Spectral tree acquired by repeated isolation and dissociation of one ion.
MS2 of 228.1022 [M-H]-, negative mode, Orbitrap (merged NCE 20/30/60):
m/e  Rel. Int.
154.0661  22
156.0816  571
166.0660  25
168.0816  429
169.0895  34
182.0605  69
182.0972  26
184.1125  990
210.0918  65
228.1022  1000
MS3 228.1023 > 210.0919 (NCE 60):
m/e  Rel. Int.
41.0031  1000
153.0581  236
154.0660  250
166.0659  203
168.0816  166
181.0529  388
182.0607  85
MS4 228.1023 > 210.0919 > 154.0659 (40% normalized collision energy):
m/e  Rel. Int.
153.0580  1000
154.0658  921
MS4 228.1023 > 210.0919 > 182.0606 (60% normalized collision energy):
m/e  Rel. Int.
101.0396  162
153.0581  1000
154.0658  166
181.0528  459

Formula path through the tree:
C14H14NO2- -(H2O)-> C14H12NO- -(C3H4O)-> C11H8N-
C14H14NO2- -(H2O)-> C14H12NO- -(C2H4)-> C12H8NO-
Candidate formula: C14H15NO2. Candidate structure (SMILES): OC(=O)CC1CCCc2c1[nH]c1ccccc21. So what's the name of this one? 2-(2,3,4,9-tetrahydro-1H-carbazol-1-yl)acetic acid.
